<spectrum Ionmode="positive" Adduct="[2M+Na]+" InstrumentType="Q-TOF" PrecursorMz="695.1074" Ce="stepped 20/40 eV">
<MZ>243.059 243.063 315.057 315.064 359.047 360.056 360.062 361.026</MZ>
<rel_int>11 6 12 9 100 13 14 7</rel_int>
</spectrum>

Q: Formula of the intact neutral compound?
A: C15H16N2O3S2
